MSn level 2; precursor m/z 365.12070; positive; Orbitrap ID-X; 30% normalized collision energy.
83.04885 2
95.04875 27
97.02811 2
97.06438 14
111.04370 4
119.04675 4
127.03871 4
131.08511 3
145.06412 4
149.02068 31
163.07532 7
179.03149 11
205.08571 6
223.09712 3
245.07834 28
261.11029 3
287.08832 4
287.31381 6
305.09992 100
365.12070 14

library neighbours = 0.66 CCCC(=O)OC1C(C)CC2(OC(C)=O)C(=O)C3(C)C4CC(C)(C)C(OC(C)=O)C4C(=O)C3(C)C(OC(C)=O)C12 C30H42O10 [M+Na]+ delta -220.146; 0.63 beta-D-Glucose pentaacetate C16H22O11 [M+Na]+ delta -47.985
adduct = [M+Na]+
neutral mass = 342.1315
formula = C16H22O8
fragments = 305.09992 C14H18NaO6+, 245.07834 C12H14NaO4+, 149.02068 C6H6NaO3+
class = Tricarboxylic acids and derivatives
smiles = OC(C=CC(OC(C)=O)C(C)OC(C)=O)C(O)C1CC=CC(=O)O1
main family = Lamiaceae
